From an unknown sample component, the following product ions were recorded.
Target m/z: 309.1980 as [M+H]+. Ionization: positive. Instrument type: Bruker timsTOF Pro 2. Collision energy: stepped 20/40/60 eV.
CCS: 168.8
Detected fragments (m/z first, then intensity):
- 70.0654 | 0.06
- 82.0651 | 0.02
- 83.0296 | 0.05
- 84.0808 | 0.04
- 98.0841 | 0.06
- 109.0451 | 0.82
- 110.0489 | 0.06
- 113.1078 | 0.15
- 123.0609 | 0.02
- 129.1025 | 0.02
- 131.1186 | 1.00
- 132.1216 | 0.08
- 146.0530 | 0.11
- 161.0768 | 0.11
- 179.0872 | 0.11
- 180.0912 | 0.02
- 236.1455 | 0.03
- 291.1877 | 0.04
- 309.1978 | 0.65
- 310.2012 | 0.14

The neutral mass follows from [M+H]+ as 309.1980 - 1.0073 = 308.1907 Da.
Q: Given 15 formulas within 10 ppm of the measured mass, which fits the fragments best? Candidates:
C14H26F2N2O3 -1.4 ppm, 49%
C17H25FN2O2 +2.3 ppm, 92%
C10H22F2N8O +7.3 ppm, 60%
Selected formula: C17H25FN2O2 (error +2.3 ppm, RDBE 6).
Assign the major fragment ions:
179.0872 C11H12FO+, loss of C6H14N2O
161.0768 C11H10F+, loss of C6H16N2O2
131.1186 C6H15N2O+, loss of C11H11FO
113.1078 C6H13N2+, loss of C11H13FO2
109.0451 C7H6F+, loss of C10H20N2O2; fluorobenzyl
Explained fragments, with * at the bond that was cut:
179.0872 *C(=O)CC(C)Cc1cccc(F)c1
131.1186 *N1CCN(C)CC1CO
113.1078 *CC1CN(C)CCN1*
109.0451 *Cc1cccc(F)c1
What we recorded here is 4-(3-fluorophenyl)-1-[2-(hydroxymethyl)-4-methylpiperazin-1-yl]-3-methylbutan-1-one, with formula C17H25FN2O2 and SMILES CC(CC(=O)N1CCN(C)CC1CO)Cc1cccc(F)c1.
